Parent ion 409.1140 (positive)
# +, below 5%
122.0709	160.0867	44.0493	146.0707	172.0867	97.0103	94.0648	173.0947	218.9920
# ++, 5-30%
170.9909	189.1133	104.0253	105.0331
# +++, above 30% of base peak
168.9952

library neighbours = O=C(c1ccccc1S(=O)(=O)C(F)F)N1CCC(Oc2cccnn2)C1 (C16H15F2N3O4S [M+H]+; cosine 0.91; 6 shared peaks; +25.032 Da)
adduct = [M+H]+
formula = C18H18F2N4O3S
smiles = O=C(c1ccccc1S(=O)(=O)C(F)F)N1CC2CN(c3cnccn3)CC2C1
instrument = Orbitrap ID-X
collision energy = NCE 60
